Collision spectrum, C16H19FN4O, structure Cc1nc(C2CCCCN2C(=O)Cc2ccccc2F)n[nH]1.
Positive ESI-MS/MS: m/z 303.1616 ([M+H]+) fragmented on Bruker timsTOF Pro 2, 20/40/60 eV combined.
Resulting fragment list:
167.131,999  303.163,441(C16H20FN4O+)  109.046,343(C7H6F+)  84.056,332(C3H6N3+)  84.081,301(C5H10N+)  150.104,166  83.030,30  122.072,21  98.072,20(C4H8N3+)
